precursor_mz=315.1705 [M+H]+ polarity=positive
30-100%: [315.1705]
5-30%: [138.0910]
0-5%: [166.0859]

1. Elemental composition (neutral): C18H22N2O3
2. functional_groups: amide, benzene ring
3. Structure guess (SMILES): CCc1noc(CC)c1CC(=O)N1c2ccccc2OCC1C
4. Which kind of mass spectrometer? Orbitrap ID-X
5. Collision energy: NCE 15%
